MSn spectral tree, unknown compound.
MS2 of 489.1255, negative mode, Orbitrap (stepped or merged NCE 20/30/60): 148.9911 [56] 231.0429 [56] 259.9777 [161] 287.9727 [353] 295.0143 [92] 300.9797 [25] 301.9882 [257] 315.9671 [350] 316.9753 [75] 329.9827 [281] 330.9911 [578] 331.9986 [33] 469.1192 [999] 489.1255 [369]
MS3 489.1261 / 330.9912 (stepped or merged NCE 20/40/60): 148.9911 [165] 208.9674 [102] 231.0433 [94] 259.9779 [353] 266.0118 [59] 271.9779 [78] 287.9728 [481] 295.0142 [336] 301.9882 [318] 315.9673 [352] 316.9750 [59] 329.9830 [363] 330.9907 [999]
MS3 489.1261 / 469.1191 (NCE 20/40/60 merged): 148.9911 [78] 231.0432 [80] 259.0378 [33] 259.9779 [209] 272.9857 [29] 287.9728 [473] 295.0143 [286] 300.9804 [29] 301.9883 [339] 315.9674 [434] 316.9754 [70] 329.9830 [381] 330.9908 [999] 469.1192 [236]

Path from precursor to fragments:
C24H24Cl2FN4O2-, minus C9H17FN gives C15H7Cl2N3O2-
C24H24Cl2FN4O2-, minus FH gives C24H23Cl2N4O2-
- Anyone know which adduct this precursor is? [M-H]-
- Based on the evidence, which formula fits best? C24H25Cl2FN4O2
- Predicted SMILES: COc1cc2c(Nc3ccc(Cl)c(Cl)c3F)ncnc2cc1OCC1CC2CN(C)CC2C1
- Give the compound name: Tesevatinib
